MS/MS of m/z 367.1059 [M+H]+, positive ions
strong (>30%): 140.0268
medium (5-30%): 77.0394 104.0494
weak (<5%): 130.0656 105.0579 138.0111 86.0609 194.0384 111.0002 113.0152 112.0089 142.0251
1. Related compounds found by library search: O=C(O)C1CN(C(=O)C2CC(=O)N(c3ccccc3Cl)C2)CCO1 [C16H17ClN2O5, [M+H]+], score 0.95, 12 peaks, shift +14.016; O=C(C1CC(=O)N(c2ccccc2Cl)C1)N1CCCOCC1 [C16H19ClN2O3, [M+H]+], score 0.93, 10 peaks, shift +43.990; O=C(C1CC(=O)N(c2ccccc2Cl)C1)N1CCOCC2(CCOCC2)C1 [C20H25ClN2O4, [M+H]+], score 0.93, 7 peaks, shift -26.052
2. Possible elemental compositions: C17H19ClN2O5 (+1.0 ppm), C10H13F3N8O4 (-7.0 ppm), C14H20ClF5O3 (-9.5 ppm); 135 CHNOPSFCl formulas within 10 ppm
3. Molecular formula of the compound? C17H19ClN2O5
4. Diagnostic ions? 77.0394 = phenyl
5. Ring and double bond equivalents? 9
6. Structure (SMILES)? O=C(O)CC1CN(C(=O)C2CC(=O)N(c3ccccc3Cl)C2)CCO1
7. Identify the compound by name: 2-{4-[1-(2-chlorophenyl)-5-oxopyrrolidine-3-carbonyl]morpholin-2-yl}acetic acid
8. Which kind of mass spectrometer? Bruker timsTOF Pro 2
9. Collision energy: 60 eV
10. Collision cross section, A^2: 181.2
